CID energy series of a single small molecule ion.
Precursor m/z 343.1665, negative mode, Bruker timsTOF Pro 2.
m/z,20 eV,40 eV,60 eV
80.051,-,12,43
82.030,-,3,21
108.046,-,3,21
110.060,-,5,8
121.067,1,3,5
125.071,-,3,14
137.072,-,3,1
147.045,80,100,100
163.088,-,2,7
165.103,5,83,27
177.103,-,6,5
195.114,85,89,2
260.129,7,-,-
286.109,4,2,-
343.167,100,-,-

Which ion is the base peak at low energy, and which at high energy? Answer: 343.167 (C19H23N2O4-) and 147.045 (C9H7O2-), respectively.
adduct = [M-H]-
formula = C19H24N2O4
smiles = Cc1ccc(CC(=O)N2C(C(=O)NC3CC3)CC3OCCC32)cc1O
